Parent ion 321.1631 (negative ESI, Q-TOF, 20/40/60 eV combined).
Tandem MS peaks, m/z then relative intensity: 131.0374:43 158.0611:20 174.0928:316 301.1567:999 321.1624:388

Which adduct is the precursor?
[M-H]-
Molecular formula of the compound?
C17H23FN2O3
Chemical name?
3-fluoro-4-(3-methylbutanamido)-N-(oxan-3-yl)benzamide
What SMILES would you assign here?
CC(C)CC(=O)Nc1ccc(C(=O)NC2CCCOC2)cc1F
